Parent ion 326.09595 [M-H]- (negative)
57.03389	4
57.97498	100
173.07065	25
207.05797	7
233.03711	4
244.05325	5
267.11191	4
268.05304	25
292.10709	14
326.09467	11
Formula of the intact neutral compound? C17H17N3O2S
Fragment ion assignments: 267.11191 C16H15N2O2-; 173.07065 C10H9N2O-; 57.97498 CNS-
The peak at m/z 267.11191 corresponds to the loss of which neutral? CHNS
Canonical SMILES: CC1=C(C(=O)Nc2ccccc2)C(c2ccc(C)o2)NC(=S)N1
Which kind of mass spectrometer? Orbitrap ID-X
Energy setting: NCE 15
